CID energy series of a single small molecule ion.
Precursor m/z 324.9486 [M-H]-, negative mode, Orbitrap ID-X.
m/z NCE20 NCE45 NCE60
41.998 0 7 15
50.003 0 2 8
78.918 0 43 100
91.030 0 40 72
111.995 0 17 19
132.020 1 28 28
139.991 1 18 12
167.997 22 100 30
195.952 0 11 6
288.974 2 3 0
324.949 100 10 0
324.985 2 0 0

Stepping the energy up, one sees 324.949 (C11H7BrClN4O-) lose its lead to 78.918 (Br-).
- Identify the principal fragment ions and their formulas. 195.952 C6H3BrN3-; 167.997 C6H3ClN3O-; 132.020 C6H2N3O-; 111.995 C5H3ClN-; 91.030 C5H3N2-; 78.918 Br-; 41.998 CNO-
- Predicted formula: C11H8BrClN4O
- Annotation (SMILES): Brc1cncc(C(=O)NNc2cccc(Cl)n2)c1
